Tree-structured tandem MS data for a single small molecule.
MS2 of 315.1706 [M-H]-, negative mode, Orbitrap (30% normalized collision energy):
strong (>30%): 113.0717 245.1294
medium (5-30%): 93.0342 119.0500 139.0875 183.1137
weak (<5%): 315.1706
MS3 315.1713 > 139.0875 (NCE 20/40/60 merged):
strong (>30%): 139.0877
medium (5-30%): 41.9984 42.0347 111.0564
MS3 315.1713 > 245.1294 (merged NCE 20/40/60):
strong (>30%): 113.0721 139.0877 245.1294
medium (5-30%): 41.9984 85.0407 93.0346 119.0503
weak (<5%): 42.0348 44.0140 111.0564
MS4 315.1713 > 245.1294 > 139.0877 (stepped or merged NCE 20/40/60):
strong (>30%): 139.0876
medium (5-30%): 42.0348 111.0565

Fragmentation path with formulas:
C18H23N2O3- -(C11H12O2)-> C7H11N2O-
C18H23N2O3- -(C4H6O)-> C14H17N2O2- -(C7H6O)-> C7H11N2O-
Q: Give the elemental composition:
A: C18H24N2O3
Q: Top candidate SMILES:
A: CCCC(=O)N1CCCC1C(=O)NC1COc2ccccc2C1
